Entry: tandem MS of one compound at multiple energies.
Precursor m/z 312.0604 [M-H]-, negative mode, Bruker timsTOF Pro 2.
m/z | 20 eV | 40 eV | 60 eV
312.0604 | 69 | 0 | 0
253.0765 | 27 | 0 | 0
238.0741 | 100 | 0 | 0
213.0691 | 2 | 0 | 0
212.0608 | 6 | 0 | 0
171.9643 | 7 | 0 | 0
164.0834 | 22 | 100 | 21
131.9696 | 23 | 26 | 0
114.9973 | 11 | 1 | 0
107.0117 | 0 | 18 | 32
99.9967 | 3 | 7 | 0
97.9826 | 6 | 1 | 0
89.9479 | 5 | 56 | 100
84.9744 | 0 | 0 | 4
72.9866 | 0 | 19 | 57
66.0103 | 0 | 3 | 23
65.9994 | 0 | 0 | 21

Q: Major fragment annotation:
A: 131.9696 C2H2N3S2-; 65.9994 C3NO-
Q: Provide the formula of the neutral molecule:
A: C11H15N5O2S2
Q: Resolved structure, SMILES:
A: CC(C)(C)c1cc(NC(=O)CSc2nnc(N)s2)on1
Q: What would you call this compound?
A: 2-[(5-amino-1,3,4-thiadiazol-2-yl)sulfanyl]-N-(3-tert-butyl-1,2-oxazol-5-yl)acetamide
